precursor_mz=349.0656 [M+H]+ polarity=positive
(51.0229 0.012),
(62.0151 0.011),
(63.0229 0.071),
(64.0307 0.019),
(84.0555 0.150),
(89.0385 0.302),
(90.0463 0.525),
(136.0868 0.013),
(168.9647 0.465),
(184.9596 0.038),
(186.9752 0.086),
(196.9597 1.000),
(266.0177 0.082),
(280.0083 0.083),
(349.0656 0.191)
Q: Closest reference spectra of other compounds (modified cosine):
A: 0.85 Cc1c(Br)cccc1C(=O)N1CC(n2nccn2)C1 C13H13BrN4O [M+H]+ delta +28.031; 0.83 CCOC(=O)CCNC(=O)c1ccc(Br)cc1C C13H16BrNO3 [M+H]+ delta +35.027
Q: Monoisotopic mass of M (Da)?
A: 348.0586
Q: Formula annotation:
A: C15H17BrN4O
Q: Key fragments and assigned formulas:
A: 196.9597 C8H6BrO+, 168.9647 C7H6Br+, 90.0463 C7H6+, 89.0385 C7H5+, 84.0555 C3H6N3+
Q: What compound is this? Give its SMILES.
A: Cc1ccc(Br)cc1C(=O)N1CCCC1c1nncn1C
Q: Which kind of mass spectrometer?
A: Orbitrap ID-X, MSn scans merged into one pseudo-MS2
Q: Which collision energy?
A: stepped or merged NCE 20/30/40/60
